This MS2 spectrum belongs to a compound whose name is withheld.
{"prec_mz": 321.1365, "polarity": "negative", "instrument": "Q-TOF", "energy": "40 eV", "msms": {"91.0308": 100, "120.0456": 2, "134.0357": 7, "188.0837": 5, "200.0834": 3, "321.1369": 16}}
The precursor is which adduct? [M-H]-
Monoisotopic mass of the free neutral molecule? 322.1430
Parent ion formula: C18H17N4O2-
What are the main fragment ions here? 200.0834 C11H10N3O-; 188.0837 C10H10N3O-; 134.0357 C6H4N3O-; 91.0308 C5H3N2-
Fragment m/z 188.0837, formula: C10H10N3O-
Neutral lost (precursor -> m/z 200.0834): C7H7NO
Predicted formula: C18H18N4O2
Index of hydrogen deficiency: 12
Predicted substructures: amide; nitrile; benzene ring; piperidine
SMILES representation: N#Cc1c[nH]c(C(=O)NC2CCN(C(=O)c3ccccc3)CC2)c1
